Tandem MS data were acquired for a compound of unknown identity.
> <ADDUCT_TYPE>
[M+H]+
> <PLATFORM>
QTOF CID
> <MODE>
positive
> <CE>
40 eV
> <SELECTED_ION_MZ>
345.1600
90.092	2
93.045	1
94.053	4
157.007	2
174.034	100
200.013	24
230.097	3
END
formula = C14H24N4O4S
smiles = CCC(CO)NC(=O)Nc1ccc(S(=O)(=O)NC(C)(C)C)cn1
